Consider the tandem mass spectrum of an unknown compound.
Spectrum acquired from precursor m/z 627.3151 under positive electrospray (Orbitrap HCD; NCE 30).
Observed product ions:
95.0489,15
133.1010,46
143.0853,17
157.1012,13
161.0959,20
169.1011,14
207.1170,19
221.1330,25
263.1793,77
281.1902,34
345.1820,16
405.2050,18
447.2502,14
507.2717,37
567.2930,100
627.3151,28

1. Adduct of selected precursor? [M+Na]+
2. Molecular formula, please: C33H48O10
3. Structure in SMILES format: C=C1C(OC(C)=O)CCC2(C)C(OC(C)=O)C(OC(C)=O)C3=C(C)CC(OC(=O)C(C)CC)C(C(OC(C)=O)C12)C3(C)C
